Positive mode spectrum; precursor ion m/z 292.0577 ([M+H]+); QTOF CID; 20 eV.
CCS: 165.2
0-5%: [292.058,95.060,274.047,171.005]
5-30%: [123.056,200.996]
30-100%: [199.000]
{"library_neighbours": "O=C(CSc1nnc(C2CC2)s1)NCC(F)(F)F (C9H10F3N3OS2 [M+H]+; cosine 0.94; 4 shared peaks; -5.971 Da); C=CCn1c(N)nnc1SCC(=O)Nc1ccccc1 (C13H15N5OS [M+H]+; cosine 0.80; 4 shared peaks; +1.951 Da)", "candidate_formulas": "C13H13N3OS2 (+1.4 ppm), C12H15ClFNO2S (+2.8 ppm), C12H9F4NO3 (-4.9 ppm), C7H15FNO8P (-5.2 ppm), C7H18ClN3O3S2 (+9.0 ppm); 54 CHNOPSFCl formulas within 10 ppm", "formula": "C13H13N3OS2", "smiles": "O=C(CSc1nnc(C2CC2)s1)Nc1ccccc1"}
